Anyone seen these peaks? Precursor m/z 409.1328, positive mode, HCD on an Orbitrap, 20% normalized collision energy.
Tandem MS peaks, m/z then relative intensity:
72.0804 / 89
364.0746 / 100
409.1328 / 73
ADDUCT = [M+H]+
NEUTRAL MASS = 408.1256
PRECURSOR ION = C21H21N4O3S+
FRAGMENTS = 364.0746 C19H14N3O3S+; 72.0804 C4H10N+
NEUTRAL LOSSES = C2H7N (dimethylamine or ethylamine) to 364.0746
FORMULA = C21H20N4O3S
RDBE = 14
GROUPS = amide; tertiary amine; nitrile; benzene ring; thiazole
SMILES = CN(C)CCN(C(=O)c1ccc(C#N)cc1)c1nc2cc3c(cc2s1)OCCO3
